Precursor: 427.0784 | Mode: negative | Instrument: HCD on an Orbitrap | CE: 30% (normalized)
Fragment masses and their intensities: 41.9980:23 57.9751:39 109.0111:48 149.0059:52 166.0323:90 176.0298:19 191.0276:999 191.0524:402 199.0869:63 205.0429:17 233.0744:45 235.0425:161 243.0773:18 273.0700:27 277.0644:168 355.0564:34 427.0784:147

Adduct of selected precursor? [M-H]-. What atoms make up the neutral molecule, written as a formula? C21H20N2O4S2. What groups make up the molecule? carboxylic acid, amide, methoxy, thioether, benzene ring, thiazole. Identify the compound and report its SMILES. COc1ccc(-c2nc(NC(=O)CSc3ccccc3)sc2CCC(=O)O)cc1.
